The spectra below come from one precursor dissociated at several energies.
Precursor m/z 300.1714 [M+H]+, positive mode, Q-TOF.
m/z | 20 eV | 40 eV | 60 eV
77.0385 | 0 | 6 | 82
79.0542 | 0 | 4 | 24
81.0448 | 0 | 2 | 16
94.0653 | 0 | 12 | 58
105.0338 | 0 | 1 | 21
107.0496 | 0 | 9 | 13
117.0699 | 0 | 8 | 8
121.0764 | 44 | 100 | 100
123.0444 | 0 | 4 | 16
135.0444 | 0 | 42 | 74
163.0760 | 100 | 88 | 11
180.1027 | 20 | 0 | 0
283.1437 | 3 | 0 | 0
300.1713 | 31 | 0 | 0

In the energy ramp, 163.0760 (C10H11O2+) starts as the base peak and 121.0764 (C7H9N2+) ends as it.
{"fragments": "180.1027 C10H14NO2+, 163.0760 C10H11O2+, 135.0444 C8H7O2+, 123.0444 C7H7O2+, 121.0764 C7H9N2+, 107.0496 C7H7O+, 105.0338 C7H5O+, 94.0653 C6H8N+", "formula": "C17H21N3O2", "smiles": "c1cc(CNC2CCCc3cn[nH]c32)c2c(c1)OCCCO2"}
